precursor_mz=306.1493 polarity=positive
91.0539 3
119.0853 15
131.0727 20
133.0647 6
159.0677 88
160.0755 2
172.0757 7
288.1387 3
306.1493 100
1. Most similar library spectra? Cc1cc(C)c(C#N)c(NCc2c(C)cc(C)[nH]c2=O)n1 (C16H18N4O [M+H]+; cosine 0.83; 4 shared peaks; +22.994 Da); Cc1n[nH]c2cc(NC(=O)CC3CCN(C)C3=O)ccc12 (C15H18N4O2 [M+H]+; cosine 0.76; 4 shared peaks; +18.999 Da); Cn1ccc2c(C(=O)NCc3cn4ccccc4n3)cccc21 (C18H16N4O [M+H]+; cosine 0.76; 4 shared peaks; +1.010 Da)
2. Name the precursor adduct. [M+H]+
3. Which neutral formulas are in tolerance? C12H21ClFN5O (+0.5 ppm), C7H18F3N7O3 (-1.0 ppm), C20H19NO2 (+1.5 ppm); 15 CHNOPSFCl formulas within 5 ppm
4. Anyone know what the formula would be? C20H19NO2
5. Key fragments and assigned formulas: 159.0677 C10H9NO+, 131.0727 C9H9N+, 119.0853 C9H11+
6. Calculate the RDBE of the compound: 12
7. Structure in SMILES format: Cc1ccc2cccc(OCC(=O)c3ccc(C)c(C)c3)c2n1
8. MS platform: Orbitrap ID-X
9. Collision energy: merged NCE 20/45/60
